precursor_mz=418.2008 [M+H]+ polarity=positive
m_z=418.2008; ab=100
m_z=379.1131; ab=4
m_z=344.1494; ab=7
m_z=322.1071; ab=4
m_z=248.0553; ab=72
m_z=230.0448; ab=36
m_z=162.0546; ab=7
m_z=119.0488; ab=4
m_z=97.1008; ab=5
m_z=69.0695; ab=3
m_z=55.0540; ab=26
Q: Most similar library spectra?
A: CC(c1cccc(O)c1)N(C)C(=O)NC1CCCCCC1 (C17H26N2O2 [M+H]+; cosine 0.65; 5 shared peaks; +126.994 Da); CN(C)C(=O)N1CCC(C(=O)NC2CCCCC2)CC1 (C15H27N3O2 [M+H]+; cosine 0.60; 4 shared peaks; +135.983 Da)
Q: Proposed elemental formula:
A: C26H27NO4
Q: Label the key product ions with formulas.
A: 322.1071 C19H16NO4+; 230.0448 C12H8NO4+; 119.0488 C8H7O+; 97.1008 C7H13+; 69.0695 C5H9+; 55.0540 C4H7+
Q: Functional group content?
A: ketone, benzene ring, pyridine
Q: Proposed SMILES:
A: Cc1ccc(C(=O)c2cn(CC3CCCCC3)c3cc4c(cc3c2=O)OCCO4)cc1
Q: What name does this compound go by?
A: 6-(cyclohexylmethyl)-8-(4-methylbenzoyl)-2H,3H,6H,9H-[1,4]dioxino[2,3-g]quinolin-9-one
Q: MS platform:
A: Orbitrap ID-X
Q: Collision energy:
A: NCE 20/60 merged
